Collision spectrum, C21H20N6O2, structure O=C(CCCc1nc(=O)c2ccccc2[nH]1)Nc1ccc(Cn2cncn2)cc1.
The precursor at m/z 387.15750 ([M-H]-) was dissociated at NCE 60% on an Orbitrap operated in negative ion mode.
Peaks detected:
[213.06604 (0.22) 185.07119 (0.09) 171.05560 (0.09) 159.05558 (0.46) 68.02478 (1.00)]
